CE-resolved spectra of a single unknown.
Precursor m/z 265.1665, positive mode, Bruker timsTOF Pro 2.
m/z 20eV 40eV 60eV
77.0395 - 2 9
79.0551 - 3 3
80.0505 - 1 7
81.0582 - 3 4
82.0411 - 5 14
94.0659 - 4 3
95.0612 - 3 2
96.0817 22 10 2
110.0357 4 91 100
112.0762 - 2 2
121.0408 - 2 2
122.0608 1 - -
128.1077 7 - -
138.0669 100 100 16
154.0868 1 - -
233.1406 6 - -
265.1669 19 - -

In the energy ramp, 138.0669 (C6H8N3O+) starts as the base peak and 110.0357 (C4H4N3O+) ends as it.
Question: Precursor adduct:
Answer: [M+H]+
Question: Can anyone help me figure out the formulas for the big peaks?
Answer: 138.0669 C6H8N3O+; 110.0357 C4H4N3O+; 96.0817 C6H10N+; 82.0411 C3H4N3+
Question: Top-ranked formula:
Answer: C13H20N4O2
Question: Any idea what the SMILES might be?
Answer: CCn1cc(NC(=O)N2CC=C(COC)CC2)cn1
Question: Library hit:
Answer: N-(1-ethyl-1H-pyrazol-4-yl)-4-(methoxymethyl)-1,2,3,6-tetrahydropyridine-1-carboxamide
